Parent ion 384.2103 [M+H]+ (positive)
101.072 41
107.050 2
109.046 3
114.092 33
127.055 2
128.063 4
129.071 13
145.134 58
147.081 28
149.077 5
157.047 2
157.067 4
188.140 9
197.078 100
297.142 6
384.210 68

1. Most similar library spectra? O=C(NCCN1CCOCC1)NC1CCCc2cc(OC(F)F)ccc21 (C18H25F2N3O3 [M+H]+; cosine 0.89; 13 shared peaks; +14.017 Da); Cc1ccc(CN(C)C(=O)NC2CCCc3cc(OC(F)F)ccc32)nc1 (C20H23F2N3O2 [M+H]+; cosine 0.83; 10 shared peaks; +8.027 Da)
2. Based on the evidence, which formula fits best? C19H27F2N3O3
3. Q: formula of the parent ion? C19H28F2N3O3+
4. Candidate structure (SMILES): CN(CCN1CCOCC1)C(=O)NC1CCCc2cc(OC(F)F)ccc21
5. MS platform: Bruker timsTOF Pro 2
6. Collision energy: 20/40/60 eV combined
7. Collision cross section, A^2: 191.1
